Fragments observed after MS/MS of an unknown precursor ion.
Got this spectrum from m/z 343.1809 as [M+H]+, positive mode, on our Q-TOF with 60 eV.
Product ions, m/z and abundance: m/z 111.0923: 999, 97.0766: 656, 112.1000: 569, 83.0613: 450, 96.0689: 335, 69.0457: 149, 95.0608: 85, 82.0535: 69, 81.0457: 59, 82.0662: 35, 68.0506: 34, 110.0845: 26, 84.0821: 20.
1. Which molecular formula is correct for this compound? C15H26N4O3S
2. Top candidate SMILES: CCN1CCN(S(=O)(=O)CC2CCCCO2)CC1c1ncc[nH]1
